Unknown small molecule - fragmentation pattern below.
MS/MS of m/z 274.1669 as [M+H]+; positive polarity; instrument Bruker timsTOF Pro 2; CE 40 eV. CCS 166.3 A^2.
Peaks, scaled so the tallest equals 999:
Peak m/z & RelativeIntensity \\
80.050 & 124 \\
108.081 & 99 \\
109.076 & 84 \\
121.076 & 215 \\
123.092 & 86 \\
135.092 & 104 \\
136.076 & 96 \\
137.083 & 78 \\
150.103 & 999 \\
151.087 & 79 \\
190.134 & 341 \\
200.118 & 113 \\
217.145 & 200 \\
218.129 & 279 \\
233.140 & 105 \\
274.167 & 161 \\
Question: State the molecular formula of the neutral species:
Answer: C14H19N5O
Question: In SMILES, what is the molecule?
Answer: Cc1noc(C2CCN(c3nc(C)nc(C)c3C)C2)n1
Question: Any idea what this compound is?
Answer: 2,4,5-trimethyl-6-[3-(3-methyl-1,2,4-oxadiazol-5-yl)pyrrolidin-1-yl]pyrimidine
